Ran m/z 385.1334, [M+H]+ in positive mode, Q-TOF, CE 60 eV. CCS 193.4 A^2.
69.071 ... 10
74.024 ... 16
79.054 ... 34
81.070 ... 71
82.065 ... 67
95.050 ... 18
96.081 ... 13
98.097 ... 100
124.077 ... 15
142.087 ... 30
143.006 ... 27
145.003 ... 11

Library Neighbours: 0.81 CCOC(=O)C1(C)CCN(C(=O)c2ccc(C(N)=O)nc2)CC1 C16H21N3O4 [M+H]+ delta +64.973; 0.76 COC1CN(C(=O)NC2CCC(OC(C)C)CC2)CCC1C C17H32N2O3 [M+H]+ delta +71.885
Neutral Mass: 384.1252
Candidate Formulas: C14H23F2N2O6P (-0.1 ppm), C14H15F3N8O2 (-2.3 ppm), C18H22ClFN2O4 (+2.4 ppm), C15H20N4O8 (-5.2 ppm), C19H17FN4O4 (+7.1 ppm); 134 CHNOPSFCl formulas within 10 ppm
Formula: C18H22ClFN2O4
Fragments: 98.097 C6H12N+; 82.065 C5H8N+; 81.070 C6H9+
Groups: carboxylic acid, urea, benzene ring, piperidine, aryl fluoride, aryl chloride
Smiles: CC1(C(=O)O)CCN(C(=O)NC2CCOC2c2ccc(Cl)c(F)c2)CC1
